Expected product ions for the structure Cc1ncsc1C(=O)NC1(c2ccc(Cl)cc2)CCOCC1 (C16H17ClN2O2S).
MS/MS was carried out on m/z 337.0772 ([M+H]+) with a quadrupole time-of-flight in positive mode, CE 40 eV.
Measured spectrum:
73.0116 80
100.0222 676
125.0156 22
126.0013 164
143.0279 999
